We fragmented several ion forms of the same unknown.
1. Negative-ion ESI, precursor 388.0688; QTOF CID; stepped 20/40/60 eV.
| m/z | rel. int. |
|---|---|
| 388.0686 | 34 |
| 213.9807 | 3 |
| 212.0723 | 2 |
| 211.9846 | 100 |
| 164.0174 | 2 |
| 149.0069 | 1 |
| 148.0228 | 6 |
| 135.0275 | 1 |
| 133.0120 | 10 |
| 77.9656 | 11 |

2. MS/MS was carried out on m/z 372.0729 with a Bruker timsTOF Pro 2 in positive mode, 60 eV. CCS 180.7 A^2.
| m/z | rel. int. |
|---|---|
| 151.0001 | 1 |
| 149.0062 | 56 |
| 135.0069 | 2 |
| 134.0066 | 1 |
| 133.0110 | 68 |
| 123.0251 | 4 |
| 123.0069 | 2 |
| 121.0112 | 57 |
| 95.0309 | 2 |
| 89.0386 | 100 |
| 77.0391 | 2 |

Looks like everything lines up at 389.0761 from 388.0688 as [M-H]-, 389.0762 from 372.0729 as [M+H-H2O]+ neutral.
Q: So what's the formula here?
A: C19H19NO4S2
Q: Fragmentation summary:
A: from the [M-H]- precursor, 211.9846 C8H6NO2S2-, 148.0228 C8H6NS-, 133.0120 C8H5S-, 77.9656 NO2S-
Q: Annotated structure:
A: O=C(O)CCC(Cc1ccccc1)NS(=O)(=O)c1csc2ccccc12
